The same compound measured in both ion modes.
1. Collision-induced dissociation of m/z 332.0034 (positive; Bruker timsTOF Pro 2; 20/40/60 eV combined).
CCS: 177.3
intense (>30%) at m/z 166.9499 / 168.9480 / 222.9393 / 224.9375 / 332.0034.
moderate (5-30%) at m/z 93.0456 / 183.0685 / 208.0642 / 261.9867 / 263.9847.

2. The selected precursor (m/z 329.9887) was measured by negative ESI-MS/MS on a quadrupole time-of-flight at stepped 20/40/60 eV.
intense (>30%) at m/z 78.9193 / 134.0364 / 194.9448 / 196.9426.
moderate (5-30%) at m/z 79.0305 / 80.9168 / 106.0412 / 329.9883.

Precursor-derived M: 330.9961 from 332.0034 as [M+H]+, 330.9960 from 329.9887 as [M-H]-.
Which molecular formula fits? C14H10BrN3O2. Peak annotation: from the [M-H]- precursor, 194.9448 C8H4BrO-, 134.0364 C6H4N3O-, 106.0412 C5H4N3-, 79.0305 C4H3N2-, 78.9193 Br-. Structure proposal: O=C(NCc1cncnc1)c1cc2cc(Br)ccc2o1.
